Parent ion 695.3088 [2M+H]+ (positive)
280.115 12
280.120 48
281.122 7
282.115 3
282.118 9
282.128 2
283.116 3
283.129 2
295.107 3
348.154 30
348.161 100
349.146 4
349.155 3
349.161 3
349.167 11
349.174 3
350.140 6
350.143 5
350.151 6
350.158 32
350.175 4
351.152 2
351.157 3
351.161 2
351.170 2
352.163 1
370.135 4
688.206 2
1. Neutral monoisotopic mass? 347.1513
2. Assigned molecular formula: C17H22ClN5O
3. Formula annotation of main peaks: 280.120 C15H14N5O+
4. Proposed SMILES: O=C(NCCCn1ccnc1)NC1CCN(c2cccc(Cl)c2)C1
5. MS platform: Bruker timsTOF Pro 2
6. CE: 40 eV
7. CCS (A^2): 246.3
